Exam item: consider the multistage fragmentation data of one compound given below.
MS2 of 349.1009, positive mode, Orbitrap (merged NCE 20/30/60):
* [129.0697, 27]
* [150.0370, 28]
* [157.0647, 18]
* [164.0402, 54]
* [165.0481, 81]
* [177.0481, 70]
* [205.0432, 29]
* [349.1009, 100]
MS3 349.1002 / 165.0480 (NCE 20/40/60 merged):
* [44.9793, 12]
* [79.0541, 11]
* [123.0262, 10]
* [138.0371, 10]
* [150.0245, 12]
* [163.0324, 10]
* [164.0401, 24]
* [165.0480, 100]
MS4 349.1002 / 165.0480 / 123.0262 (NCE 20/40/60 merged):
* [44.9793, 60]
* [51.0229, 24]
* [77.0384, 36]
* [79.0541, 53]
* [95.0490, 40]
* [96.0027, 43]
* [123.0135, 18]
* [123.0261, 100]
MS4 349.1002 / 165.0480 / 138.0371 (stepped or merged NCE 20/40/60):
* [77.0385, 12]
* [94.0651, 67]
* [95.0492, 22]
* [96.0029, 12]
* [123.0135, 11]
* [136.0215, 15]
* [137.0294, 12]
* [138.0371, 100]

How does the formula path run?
C20H17N2O2S+, minus C12H8O2 gives C8H9N2S+, minus CH2N2 gives C7H7S+
C20H17N2O2S+, minus C12H8O2 gives C8H9N2S+, minus CHN gives C7H8NS+
ADDUCT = [M+H]+
FORMULA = C20H16N2O2S
SMILES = Cc1cccc2sc(NC(=O)COc3ccc4ccccc4c3)nc12
